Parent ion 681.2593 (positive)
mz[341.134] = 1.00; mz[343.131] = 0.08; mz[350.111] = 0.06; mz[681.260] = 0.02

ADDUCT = [2M+H]+
FORMULA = C16H21FN2O3S
INSTRUMENT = Bruker timsTOF Pro 2
COLLISION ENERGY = 20 eV
CCS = 246.1
